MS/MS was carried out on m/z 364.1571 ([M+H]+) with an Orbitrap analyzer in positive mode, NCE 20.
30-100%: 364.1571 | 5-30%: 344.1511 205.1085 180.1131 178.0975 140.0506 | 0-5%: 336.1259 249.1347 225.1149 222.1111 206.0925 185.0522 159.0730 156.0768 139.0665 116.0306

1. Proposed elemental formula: C17H19F2N5O2
2. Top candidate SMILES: CCn1nc2c(cc1=O)CN(C(=O)NC(C)c1c(F)cncc1F)CC2
